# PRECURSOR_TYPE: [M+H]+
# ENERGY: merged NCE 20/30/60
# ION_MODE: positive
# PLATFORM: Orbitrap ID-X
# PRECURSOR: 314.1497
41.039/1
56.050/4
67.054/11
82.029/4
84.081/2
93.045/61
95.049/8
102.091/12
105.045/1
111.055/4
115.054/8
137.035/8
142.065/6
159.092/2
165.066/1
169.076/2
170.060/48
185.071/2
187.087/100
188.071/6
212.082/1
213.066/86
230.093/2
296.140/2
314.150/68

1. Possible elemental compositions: C17H19N3O3 (-0.7 ppm), C10H16FN9O2 (+4.2 ppm), C17H22ClF2N (+4.9 ppm); 18 CHNOPSFCl formulas within 5 ppm
2. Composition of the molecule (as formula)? C17H19N3O3
3. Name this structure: 1-(6-phenoxypyridin-2-yl)-3-{[(1r,3r)-3-hydroxycyclobutyl]methyl}urea
4. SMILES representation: O=C(NCC1CC(O)C1)Nc1cccc(Oc2ccccc2)n1
